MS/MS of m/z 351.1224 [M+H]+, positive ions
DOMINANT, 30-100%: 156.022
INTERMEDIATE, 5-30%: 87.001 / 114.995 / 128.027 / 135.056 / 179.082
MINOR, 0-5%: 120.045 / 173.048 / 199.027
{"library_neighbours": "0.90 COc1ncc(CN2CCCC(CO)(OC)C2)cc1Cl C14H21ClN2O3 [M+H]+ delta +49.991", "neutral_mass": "350.1146", "formula": "C16H19ClN4O3", "fragments": "179.082 C9H11N2O2+; 156.022 C7H7ClNO+; 135.056 C7H7N2O+; 128.027 C6H7ClN+", "groups": "amide; methoxy; pyridine; pyrazole; aryl chloride", "smiles": "CC1OC(C)Cc2c(C(=O)NCc3cnc(OC)c(Cl)c3)n[nH]c21", "instrument": "Bruker timsTOF Pro 2", "collision_energy": "40 eV", "ccs": "190.1"}
